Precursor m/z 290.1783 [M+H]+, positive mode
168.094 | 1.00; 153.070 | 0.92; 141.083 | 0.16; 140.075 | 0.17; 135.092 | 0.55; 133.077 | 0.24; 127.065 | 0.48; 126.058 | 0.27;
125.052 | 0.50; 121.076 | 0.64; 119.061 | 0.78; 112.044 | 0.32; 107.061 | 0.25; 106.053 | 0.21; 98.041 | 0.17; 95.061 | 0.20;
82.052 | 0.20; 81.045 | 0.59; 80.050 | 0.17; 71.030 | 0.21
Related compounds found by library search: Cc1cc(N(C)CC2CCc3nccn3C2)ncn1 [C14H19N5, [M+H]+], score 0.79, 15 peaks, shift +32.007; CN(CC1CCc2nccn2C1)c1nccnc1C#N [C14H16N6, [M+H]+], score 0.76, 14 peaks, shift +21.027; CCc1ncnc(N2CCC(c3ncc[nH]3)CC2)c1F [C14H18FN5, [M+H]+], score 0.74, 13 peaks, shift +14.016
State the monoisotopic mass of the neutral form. 289.1703
Possible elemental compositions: C12H21F2N5O (-1.4 ppm), C15H20FN5 (+2.6 ppm), C9H22F3N5O2 (-5.3 ppm), C14H24FNO4 (+7.2 ppm); 8 CHNOPSFCl formulas within 10 ppm
Which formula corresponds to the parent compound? C15H20FN5
Fragmentation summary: 168.094 C8H11FN3+, 121.076 C7H9N2+, 119.061 C7H7N2+
Groups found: imidazole, pyrimidine, aryl fluoride
Enter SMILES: C1C(CN(C)c2ncnc(CC)c2F)CCc2nccn21
Instrument: Bruker timsTOF Pro 2
Energy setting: 60 eV
CCS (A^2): 168.3
